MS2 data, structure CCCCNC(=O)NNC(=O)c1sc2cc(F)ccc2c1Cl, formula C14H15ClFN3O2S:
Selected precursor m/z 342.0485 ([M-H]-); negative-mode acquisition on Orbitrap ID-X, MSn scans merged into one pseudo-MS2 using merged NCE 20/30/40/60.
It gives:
41.9983 39 CNO-
57.0092 10 CHN2O-
151.0019 3 C8H4FS-
156.0774 46 C6H10N3O2-
184.9632 100 C8H3ClFS-
207.0031 7 C9H4FN2OS-
242.9790 35
268.9588 3 C10H3ClFN2O2S-
342.0475 14 C14H14ClFN3O2S-
